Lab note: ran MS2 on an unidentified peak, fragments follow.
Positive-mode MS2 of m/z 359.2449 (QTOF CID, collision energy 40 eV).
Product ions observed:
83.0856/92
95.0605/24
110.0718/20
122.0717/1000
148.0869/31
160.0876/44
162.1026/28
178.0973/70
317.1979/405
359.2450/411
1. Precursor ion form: [M+H]+
2. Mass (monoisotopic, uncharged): 358.2369
3. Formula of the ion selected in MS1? C20H31N4O2+
4. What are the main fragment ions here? 317.1979 C17H25N4O2+, 178.0973 C9H12N3O+, 160.0876 C9H10N3+, 122.0717 C6H8N3+, 83.0856 C6H11+
5. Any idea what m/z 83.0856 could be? C6H11+
6. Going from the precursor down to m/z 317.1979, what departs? C3H6
7. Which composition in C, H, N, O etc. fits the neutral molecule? C20H30N4O2
8. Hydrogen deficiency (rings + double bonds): 8
9. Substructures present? amide, aniline nitrogen, morpholine, pyrimidine
10. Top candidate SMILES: Cc1cc(N2CC3(CN(C(=O)C4(C)CC(C)C4)CC(C)(C)O3)C2)ncn1
